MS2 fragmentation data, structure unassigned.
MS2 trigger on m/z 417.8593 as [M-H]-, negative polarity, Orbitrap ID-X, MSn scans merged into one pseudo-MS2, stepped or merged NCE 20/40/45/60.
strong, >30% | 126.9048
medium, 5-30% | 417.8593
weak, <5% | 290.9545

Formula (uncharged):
C12H7I2N
2D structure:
Ic1ccc2[nH]c3ccc(I)cc3c2c1
Annotated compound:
3,6-Diiodo-9H-carbazole
